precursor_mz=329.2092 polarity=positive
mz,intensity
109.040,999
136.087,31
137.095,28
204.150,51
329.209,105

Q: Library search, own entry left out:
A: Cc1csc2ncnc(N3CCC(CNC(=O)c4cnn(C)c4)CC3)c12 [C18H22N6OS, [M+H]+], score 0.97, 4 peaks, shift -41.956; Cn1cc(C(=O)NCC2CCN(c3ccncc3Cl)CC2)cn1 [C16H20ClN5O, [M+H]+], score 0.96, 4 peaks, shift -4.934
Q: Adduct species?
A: [M+H]+
Q: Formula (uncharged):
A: C17H24N6O
Q: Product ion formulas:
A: 204.150 C12H18N3+, 136.087 C7H10N3+, 109.040 C5H5N2O+
Q: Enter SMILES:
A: Cc1nc(C)cc(N2CCC(CNC(=O)c3cnn(C)c3)CC2)n1
Q: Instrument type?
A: Bruker timsTOF Pro 2
Q: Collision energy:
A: 40 eV
Q: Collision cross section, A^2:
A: 187.4
